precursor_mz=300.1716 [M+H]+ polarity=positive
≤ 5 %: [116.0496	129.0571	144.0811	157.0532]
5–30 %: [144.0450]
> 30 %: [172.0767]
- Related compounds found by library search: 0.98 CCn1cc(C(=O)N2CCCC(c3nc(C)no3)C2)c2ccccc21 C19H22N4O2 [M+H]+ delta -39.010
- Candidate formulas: C16H26ClNO2 (-3.0 ppm), C17H21N3O2 (+3.2 ppm), C12H27FNO4P (-6.2 ppm), C13H27ClFNO3 (-6.8 ppm), C14H22F5N (-9.8 ppm); 22 CHNOPSFCl formulas within 10 ppm
- Which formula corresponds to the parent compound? C17H21N3O2
- Peak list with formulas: 172.0767 C11H10NO+, 144.0450 C9H6NO+, 116.0496 C8H6N+
- Structural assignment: CCn1cc(C(=O)NCC2CCCC(=O)N2)c2ccccc21
- Instrument: Bruker timsTOF Pro 2
- Collision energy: 40 eV
- CCS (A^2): 175.6
